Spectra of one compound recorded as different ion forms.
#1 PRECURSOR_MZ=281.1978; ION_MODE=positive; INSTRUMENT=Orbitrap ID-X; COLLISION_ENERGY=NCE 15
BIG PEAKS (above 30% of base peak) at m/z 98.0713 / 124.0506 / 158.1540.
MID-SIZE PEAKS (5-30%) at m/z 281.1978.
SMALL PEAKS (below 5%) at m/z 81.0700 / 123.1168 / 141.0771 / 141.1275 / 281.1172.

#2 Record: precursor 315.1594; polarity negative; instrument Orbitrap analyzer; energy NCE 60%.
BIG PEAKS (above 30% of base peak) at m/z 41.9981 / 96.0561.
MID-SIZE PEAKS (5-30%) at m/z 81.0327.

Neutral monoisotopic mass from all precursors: 280.1905 from 281.1978 as [M+H]+, 280.1900 from 315.1594 as [M+Cl]-.
formula: C14H24N4O2
fragments: from the [M+Cl]- precursor, 96.0561 C4H6N3-; 81.0327 C3H3N3-; 41.9981 CNO-
smiles: Cn1nccc1NC(=O)NC(C)(CO)C1CCCCC1
name: 1-(2-cyclohexyl-1-hydroxypropan-2-yl)-3-(1-methyl-1H-pyrazol-5-yl)urea
